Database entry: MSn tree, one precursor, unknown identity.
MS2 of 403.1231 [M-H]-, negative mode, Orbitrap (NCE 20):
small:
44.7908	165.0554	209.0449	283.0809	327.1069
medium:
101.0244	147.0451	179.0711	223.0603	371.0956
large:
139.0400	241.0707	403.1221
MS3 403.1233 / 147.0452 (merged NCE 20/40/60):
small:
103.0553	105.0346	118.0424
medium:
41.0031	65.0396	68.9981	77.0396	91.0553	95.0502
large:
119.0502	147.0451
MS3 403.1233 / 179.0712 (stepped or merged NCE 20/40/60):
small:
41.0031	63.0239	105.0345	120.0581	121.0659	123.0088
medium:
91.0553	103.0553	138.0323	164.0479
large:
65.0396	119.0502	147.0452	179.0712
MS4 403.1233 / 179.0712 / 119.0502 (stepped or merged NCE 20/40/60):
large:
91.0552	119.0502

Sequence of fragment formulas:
C17H23O11-, minus C8H16O9 gives C9H7O2-
C17H23O11-, minus C7H12O8 gives C10H11O3-, minus C2H4O2 gives C8H7O-
Which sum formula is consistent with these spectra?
C17H24O11
Predicted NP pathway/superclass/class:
Terpenoids > Monoterpenoids > Iridoids monoterpenoids
Inferred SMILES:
COC(=O)C1=COC(OC2OC(CO)C(O)C(O)C2O)C2C(C(=O)O)CCC12
Identity:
11-Methylforsythide
